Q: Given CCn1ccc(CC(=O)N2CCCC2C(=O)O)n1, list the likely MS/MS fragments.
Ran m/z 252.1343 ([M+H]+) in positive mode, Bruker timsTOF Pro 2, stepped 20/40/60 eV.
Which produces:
70.066 37
81.045 58
109.076 100
116.071 41
137.071 33
155.082 12
206.129 14
252.135 22
